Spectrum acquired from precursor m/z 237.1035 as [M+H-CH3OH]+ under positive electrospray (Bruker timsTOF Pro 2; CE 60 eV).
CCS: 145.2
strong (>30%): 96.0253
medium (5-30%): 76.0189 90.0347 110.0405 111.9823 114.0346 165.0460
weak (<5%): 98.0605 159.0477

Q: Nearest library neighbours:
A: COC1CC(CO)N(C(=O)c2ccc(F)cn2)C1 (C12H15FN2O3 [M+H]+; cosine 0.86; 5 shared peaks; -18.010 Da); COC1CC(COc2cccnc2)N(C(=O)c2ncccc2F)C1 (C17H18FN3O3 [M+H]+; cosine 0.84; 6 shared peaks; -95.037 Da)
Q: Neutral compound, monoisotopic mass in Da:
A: 268.1223
Q: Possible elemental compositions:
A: C13H17FN2O3 (+0.4 ppm), C8H18ClFN6O (+3.6 ppm), C16H16N2O2 (+4.7 ppm), C13H20ClF3 (+7.0 ppm), C11H16F4N2O (+9.6 ppm); 20 CHNOPSFCl formulas within 10 ppm
Q: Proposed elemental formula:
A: C13H17FN2O3
Q: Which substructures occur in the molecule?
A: amide; methoxy; pyridine; pyrrolidine; aryl fluoride
Q: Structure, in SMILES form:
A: COCC1CC(OC)CN1C(=O)c1ccc(F)cn1
